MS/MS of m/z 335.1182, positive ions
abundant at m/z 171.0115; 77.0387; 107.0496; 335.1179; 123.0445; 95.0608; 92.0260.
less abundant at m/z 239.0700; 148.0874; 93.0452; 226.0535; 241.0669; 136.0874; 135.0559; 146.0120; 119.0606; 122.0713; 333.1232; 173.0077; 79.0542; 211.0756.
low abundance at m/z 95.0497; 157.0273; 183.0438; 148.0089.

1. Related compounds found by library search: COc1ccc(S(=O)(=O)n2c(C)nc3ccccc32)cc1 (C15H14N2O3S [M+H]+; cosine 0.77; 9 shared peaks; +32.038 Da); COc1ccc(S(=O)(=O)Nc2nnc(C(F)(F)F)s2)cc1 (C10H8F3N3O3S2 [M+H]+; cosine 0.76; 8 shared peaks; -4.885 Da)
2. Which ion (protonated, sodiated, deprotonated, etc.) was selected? [M+H]+
3. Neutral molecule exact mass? 334.1100
4. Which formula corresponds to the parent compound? C15H18N4O3S
5. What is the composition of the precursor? C15H19N4O3S+
6. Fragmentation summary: 171.0115 C7H7O3S+; 107.0496 C7H7O+; 77.0387 C6H5+
7. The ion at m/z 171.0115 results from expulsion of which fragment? C8H12N4
8. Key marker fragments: 77.0387 = phenyl
9. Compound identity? 1-(4-methoxybenzenesulfonyl)-N-[(pyrimidin-5-yl)methyl]azetidin-3-amine
10. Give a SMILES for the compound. COc1ccc(S(=O)(=O)N2CC(NCc3cncnc3)C2)cc1
11. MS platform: Bruker timsTOF Pro 2
12. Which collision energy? stepped 20/40/60 eV
13. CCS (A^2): 174.1
